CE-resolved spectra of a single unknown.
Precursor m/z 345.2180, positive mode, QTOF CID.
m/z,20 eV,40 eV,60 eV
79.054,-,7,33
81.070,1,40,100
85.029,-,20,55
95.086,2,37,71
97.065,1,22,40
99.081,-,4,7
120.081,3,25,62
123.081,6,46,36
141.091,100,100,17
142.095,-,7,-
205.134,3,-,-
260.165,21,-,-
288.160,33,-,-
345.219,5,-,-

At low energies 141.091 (C8H13O2+) dominates the spectrum; 81.070 (C6H9+) does so at high energies.
{"adduct": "[M+H]+", "fragments": "288.160 C17H22NO3+, 260.165 C16H22NO2+, 141.091 C8H13O2+, 123.081 C8H11O+, 120.081 C8H10N+, 97.065 C6H9O+, 95.086 C7H11+, 85.029 C4H5O2+", "formula": "C20H28N2O3", "smiles": "O=C(CCC1CCCCO1)NC(Cc1ccccc1)C(=O)NC1CC1"}
